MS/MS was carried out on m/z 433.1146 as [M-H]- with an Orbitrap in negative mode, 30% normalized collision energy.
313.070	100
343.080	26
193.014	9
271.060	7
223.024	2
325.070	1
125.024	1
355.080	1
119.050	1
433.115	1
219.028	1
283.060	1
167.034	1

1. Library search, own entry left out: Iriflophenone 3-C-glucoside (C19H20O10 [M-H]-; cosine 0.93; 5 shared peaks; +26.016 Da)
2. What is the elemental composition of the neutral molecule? C21H22O10
3. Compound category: Flavonoids / Flavonoid glycosides
4. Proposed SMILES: O=C1CC(c2ccc(O)cc2)Oc2cc(O)c(C3OC(CO)C(O)C(O)C3O)c(O)c21
5. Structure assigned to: Naringenin-6-C-glucoside
